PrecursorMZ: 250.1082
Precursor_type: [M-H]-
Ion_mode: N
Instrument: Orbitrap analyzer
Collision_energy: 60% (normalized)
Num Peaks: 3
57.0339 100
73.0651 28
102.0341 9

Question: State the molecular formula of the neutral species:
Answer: C13H17NO4
Question: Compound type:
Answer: Organic acids and derivatives / Carboxylic acids and derivatives
Question: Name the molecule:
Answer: Boc-Phg-OH
Question: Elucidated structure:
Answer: CC(C)(C)OC(=O)NC(C(=O)O)c1ccccc1
